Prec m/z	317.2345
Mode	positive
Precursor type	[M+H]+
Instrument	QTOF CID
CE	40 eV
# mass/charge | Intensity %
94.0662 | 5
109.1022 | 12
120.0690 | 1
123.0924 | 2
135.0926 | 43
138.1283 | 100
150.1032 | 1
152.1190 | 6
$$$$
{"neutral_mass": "316.2263", "formula": "C18H28N4O", "precursor_ion": "C18H29N4O+", "smiles": "Cn1nc(C2CC2)cc1CNC(=O)C1NCCC2CCCCC21"}
